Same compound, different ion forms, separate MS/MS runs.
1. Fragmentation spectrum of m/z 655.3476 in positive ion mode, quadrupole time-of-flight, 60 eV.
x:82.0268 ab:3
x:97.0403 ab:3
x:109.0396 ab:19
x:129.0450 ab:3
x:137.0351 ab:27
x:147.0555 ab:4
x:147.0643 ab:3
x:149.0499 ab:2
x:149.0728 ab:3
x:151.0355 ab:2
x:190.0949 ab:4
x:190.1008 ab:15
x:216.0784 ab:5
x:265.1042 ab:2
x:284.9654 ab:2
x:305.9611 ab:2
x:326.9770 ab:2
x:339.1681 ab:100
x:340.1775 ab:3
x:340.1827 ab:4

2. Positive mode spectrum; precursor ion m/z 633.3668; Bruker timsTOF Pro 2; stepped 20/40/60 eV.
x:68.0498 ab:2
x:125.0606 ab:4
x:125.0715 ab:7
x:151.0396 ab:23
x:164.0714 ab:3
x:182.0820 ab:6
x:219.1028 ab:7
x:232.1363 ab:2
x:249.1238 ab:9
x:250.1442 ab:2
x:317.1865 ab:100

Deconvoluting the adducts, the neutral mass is 316.1792 from 655.3476 as [2M+Na]+; 316.1798 from 633.3668 as [2M+H]+.
- Which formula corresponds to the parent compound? C18H24N2O3
- Determine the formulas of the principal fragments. from the [2M+H]+ precursor, 317.1865 C18H25N2O3+, 249.1238 C13H17N2O3+, 219.1028 C13H15O3+, 151.0396 C8H7O3+, 125.0715 C6H9N2O+
- Candidate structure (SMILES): COc1cc(C(=O)N(C)C(C)CC#N)ccc1OC1CCCC1
